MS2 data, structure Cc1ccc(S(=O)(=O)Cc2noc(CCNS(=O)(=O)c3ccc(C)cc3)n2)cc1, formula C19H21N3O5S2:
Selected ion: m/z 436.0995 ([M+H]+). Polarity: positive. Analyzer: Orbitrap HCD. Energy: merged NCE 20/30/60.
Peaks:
5-30%	55.0176 65.0382 105.0695 110.0471 [C5H6N2O+] 120.0803 132.0678 148.1118 184.0426 [C8H10NO2S+] 344.0364 [C12H14N3O5S2+] 370.1214 418.0888 [C19H20N3O4S2+]
above 30% of base peak	91.0539 [C7H7+] 109.0645 119.0601 139.0210 [C7H7OS+] 147.0914 155.0159 [C7H7O2S+] 253.0640 [C11H13N2O3S+] 265.0641 [C12H13N2O3S+] 436.0988 [C19H22N3O5S2+]
